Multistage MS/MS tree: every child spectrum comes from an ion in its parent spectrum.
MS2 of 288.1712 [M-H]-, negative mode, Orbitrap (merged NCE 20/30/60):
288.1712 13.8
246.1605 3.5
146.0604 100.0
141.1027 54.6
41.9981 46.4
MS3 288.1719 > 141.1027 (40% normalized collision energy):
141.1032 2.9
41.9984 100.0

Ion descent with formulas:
C16H22N3O2- -(C9H9NO)-> C7H13N2O-
{"formula": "C16H23N3O2", "smiles": "NC(=O)C(Cc1ccccc1)NC(=O)CCC1CCNC1"}
